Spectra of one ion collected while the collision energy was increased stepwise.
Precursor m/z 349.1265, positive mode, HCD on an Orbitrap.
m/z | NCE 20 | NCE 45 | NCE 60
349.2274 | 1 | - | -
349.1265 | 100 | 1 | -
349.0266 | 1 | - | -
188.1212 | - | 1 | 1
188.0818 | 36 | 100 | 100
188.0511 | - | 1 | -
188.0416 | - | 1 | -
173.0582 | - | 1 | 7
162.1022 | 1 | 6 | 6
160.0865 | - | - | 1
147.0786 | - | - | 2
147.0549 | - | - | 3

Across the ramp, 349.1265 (C17H16F3N4O+) is the base peak at the low end and 188.0818 (C10H10N3O+) at the high end.
ADDUCT: [M+H]+
FRAGMENTS: 188.0818 C10H10N3O+
FORMULA: C17H15F3N4O
SMILES: Cc1nc2cc(NC(=O)Nc3cccc(C(F)(F)F)c3)ccc2n1C
